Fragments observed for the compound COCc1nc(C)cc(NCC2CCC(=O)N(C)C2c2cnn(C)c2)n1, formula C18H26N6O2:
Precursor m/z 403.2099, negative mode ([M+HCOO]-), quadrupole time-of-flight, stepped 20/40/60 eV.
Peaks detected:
110.061, 0.112
152.083, 0.477
357.204, 1.000
358.201, 0.067
358.212, 0.070
Ion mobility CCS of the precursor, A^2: 200.0
